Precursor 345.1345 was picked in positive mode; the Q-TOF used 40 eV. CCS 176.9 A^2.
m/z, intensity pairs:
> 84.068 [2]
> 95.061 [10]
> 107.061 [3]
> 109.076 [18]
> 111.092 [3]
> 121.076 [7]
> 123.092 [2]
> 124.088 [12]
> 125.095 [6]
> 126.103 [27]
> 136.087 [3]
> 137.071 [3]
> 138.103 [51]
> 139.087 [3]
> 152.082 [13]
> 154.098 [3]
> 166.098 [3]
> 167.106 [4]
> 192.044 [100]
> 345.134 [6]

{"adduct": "[M+H]+", "neutral_mass": "344.1260", "precursor_ion": "C15H17F4N4O+", "fragments": "192.044 C8H6F4N+; 154.098 C7H12N3O+; 152.082 C7H10N3O+; 138.103 C7H12N3+; 126.103 C6H12N3+; 111.092 C6H11N2+; 109.076 C6H9N2+; 95.061 C5H7N2+", "formula": "C15H16F4N4O", "rdbe": "8", "groups": "amide; aniline nitrogen; benzene ring; pyrazole; trifluoromethyl; aryl fluoride", "smiles": "Cc1nn(C)c(C)c1NC(=O)CNc1ccc(F)c(C(F)(F)F)c1"}
